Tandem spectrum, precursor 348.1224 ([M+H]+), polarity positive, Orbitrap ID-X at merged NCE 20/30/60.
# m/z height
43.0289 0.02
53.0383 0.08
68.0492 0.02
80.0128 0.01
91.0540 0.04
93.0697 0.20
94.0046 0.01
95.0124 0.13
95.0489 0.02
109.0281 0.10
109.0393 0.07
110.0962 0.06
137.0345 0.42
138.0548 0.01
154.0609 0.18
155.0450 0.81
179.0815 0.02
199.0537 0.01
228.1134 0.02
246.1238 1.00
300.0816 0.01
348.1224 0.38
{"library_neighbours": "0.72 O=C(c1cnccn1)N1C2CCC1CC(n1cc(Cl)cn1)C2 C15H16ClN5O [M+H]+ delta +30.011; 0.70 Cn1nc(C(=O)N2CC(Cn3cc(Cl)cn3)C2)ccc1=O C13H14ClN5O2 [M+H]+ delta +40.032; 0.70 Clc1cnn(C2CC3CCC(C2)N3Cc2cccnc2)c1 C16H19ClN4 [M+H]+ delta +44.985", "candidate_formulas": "C8H20Cl2FN9O (-0.2 ppm), C16H18ClN5O2 (+0.6 ppm), C14H23ClN3O3P (-4.1 ppm), C16H20F3NO2S (-4.5 ppm), C11H26NO7PS (-4.7 ppm); 38 CHNOPSFCl formulas within 5 ppm", "formula": "C16H18ClN5O2", "fragments": "246.1238 C13H16N3O2+, 154.0609 C6H8N3O2+, 137.0345 C6H5N2O2+, 93.0697 C7H9+, 53.0383 C4H5+", "groups": "amide, piperidine, pyrrolidine, pyrazole, aryl chloride", "smiles": "Cn1nc(C(=O)N2C3CCC2CC(n2cc(Cl)cn2)C3)ccc1=O"}
